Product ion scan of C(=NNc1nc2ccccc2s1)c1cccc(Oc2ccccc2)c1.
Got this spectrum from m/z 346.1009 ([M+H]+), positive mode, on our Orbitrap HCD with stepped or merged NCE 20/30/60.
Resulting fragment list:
MZ           Intensity    assignment
65.0385      4            C5H5+
93.0334      2            C6H5O+
105.0447     23           C6H5N2+
108.0028     6
111.0440     5
122.0058     10
123.0137     12
149.0168     98           C7H5N2S+
150.0246     72           C7H6N2S+
151.0324     6            C7H7N2S+
153.0698     14           C12H9+
171.0805     8            C12H11O+
198.0914     60           C13H12NO+
346.1006     100          C20H16N3OS+
